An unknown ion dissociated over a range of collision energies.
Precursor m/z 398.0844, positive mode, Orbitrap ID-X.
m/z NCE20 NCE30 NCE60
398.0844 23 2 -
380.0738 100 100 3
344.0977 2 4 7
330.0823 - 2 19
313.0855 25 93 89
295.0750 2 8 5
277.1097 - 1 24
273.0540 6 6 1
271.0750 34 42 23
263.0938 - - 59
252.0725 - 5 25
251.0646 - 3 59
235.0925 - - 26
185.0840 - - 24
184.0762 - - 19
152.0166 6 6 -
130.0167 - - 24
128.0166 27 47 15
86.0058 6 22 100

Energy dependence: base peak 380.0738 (C19H15ClN5S+) at low CE -> 86.0058 (C3H4NS+) at high CE.
{"adduct": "[M+H]+", "fragments": "380.0738 C19H15ClN5S+, 313.0855 C16H14ClN4O+, 277.1097 C16H13N4O+, 271.0750 C14H12ClN4+, 251.0646 C15H11N2S+, 184.0762 C12H10NO+, 130.0167 C4H5ClN3+, 128.0166 C5H6NOS+", "formula": "C19H16ClN5OS", "class": "Amines", "smiles": "C(#Cc1ccc2c(c1)N(c1nc(N)ncc1Cl)CC2)C(C)(O)c1nccs1"}
